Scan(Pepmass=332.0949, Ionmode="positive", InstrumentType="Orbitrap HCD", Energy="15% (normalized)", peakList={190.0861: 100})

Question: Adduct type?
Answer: [M+H]+
Question: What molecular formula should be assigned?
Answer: C17H17NO4S
Question: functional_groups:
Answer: ester, amide, ketone, benzene ring, thiophene
Question: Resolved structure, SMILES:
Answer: CCC(=O)Nc1cc(C(=O)OCC(=O)c2cccs2)ccc1C
